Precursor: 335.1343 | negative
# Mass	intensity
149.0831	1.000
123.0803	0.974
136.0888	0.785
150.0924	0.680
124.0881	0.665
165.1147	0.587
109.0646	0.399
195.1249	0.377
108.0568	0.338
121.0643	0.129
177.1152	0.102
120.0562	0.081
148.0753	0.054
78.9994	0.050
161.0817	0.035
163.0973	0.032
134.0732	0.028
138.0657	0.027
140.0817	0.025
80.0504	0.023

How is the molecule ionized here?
[M-H]-
Possible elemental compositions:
C13H19F3N4O3 (+1.9 ppm), C17H27Cl2FO (-2.1 ppm), C13H22F2N4O2S (-4.7 ppm), C10H20N6O7 (+6.6 ppm), C8H22F2N6O4S (+7.3 ppm); 53 CHNOPSFCl formulas within 10 ppm
Suggest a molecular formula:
C13H19F3N4O3
Which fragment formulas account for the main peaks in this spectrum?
195.1249 C9H15N4O-; 165.1147 C8H13N4-; 163.0973 C8H11N4-; 161.0817 C8H9N4-; 149.0831 C7H9N4-; 124.0881 C6H10N3-; 120.0562 C6H6N3-; 108.0568 C5H6N3-
rdbe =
5
Can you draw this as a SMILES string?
CC(C)c1n[nH]c(C2CN(C(=O)COCC(F)(F)F)CCO2)n1
Instrument:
Bruker timsTOF Pro 2
Collision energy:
60 eV
Collision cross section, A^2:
171.2
